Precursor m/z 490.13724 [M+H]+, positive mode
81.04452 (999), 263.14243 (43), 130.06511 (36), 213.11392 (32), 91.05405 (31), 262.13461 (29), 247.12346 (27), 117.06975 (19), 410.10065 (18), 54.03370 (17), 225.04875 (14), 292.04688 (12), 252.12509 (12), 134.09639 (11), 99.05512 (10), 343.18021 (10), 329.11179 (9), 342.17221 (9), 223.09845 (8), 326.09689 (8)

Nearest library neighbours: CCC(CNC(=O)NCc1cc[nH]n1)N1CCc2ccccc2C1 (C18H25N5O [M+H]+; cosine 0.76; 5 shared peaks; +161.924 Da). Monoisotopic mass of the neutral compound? 489.1293. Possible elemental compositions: C25H29ClNO3PS (+1.1 ppm), C25H23N5O2S2 (+1.3 ppm), C15H30F3NO9S2 (-3.0 ppm); 188 CHNOPSFCl formulas within 5 ppm. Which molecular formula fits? C25H23N5O2S2. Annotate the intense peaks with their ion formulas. 213.11392 C12H13N4+; 130.06511 C9H8N+; 81.04452 C4H5N2+. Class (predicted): Benzodiazepines / 1,4-benzodiazepines. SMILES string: N#Cc1ccc2c(c1)CN(S(=O)(=O)c1cccs1)C(Cc1ccccc1)CN2Cc1cnc[nH]1. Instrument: Orbitrap ID-X. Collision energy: 30% (normalized).
